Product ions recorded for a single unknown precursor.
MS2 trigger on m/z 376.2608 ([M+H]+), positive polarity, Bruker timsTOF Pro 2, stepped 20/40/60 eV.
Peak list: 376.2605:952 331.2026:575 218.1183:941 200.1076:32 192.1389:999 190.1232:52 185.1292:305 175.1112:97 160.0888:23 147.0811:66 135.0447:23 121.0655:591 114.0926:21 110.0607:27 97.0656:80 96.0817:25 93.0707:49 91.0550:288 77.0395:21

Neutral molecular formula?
C21H33N3O3
Identity:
N-{[4-(dimethylamino)oxan-4-yl]methyl}-2-[(2-methoxyphenyl)methyl]pyrrolidine-1-carboxamide
Candidate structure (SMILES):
COc1ccccc1CC1CCCN1C(=O)NCC1(N(C)C)CCOCC1
